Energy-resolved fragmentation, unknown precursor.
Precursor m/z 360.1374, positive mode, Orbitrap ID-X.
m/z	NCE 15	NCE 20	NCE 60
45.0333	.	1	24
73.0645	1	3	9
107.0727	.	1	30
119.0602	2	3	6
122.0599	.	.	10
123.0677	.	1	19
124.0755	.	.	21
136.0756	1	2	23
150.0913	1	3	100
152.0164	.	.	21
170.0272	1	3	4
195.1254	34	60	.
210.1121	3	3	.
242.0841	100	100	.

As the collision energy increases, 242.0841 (C11H16NO3S+) gives way to 150.0913 (C9H12NO+) as the dominant ion.
Adduct:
[M+H]+
Top-ranked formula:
C18H21N3O3S
Canonical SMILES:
c1(C)c(OCCCOC)ccnc1C[S+]([O-])c1nc2ccccc2[nH]1
Substance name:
Rabeprazole
